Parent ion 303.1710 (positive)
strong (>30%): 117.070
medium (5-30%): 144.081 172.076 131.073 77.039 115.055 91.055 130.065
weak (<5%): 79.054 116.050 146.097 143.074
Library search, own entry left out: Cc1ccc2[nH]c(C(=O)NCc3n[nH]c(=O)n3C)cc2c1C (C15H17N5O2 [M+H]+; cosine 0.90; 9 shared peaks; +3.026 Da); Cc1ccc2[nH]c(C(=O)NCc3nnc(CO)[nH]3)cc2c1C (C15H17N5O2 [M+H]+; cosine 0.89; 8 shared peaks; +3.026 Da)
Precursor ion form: [M+H]+
Which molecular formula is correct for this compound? C17H22N2O3
Which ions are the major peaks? 172.076 C11H10NO+; 144.081 C10H10N+; 131.073 C9H9N+
Do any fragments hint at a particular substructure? 77.039 = phenyl
What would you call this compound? N-[3,3-bis(hydroxymethyl)cyclobutyl]-4,5-dimethyl-1H-indole-2-carboxamide
Please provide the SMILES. Cc1ccc2[nH]c(C(=O)NC3CC(CO)(CO)C3)cc2c1C
Which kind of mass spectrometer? Bruker timsTOF Pro 2
Which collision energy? 60 eV
Collision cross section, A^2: 178.7
